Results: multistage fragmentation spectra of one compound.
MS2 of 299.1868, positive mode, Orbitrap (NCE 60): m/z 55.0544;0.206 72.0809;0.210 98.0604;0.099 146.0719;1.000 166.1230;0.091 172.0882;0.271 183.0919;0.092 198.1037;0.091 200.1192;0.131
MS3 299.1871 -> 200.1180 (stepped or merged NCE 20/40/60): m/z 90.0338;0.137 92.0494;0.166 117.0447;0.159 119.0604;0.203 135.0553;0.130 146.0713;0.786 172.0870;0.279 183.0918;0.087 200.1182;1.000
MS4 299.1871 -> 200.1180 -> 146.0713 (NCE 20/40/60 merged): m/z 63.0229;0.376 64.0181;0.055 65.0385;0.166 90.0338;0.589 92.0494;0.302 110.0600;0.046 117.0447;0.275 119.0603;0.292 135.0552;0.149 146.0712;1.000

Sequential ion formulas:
C17H23N4O+ -(C5H9NO)-> C12H14N3+ -(C4H6)-> C8H8N3+
- Which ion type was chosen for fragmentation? [M+H]+
- Which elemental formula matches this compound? C17H22N4O
- Structure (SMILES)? Cc1ccc(C#N)c(N2CCC(C(=O)N3CCCC3)CC2)n1
